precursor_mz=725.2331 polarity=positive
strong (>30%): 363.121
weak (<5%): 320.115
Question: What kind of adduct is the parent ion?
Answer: [2M+H]+
Question: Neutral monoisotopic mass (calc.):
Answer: 362.1127
Question: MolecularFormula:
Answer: C18H14N6O3
Question: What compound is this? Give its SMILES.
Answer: Cn1ccnc1-c1cccc(NC(=O)c2cnc3[nH]c(=O)[nH]c(=O)c3c2)c1
Question: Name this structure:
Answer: N-[3-(1-methyl-1H-imidazol-2-yl)phenyl]-2,4-dioxo-1H,2H,3H,4H-pyrido[2,3-d]pyrimidine-6-carboxamide
Question: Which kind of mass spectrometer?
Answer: Bruker timsTOF Pro 2
Question: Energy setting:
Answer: stepped 20/40/60 eV
Question: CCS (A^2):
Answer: 259.1
